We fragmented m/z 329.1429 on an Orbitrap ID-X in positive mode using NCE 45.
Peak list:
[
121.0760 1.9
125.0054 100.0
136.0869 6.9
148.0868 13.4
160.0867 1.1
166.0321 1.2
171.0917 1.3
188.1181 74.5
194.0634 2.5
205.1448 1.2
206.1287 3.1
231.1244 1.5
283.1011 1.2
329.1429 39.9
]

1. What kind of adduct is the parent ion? [M+H]+
2. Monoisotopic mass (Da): 328.1358
3. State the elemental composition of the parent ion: C17H21N4OS+
4. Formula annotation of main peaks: 188.1181 C11H14N3+; 148.0868 C8H10N3+; 136.0869 C7H10N3+; 125.0054 C6H5OS+
5. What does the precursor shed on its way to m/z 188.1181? C6H7NOS
6. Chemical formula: C17H20N4OS
7. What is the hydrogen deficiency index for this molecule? 10
8. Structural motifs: amide, aniline nitrogen, pyrrolidine, thiophene, pyrimidine
9. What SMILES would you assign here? Cc1ccc(C(=O)NC2CCN(c3ncnc4c3CCC4)C2)s1
10. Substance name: N-(1-{5H,6H,7H-CYCLOPENTA[D]PYRIMIDIN-4-YL}PYRROLIDIN-3-YL)-5-METHYLTHIOPHENE-2-CARBOXAMIDE
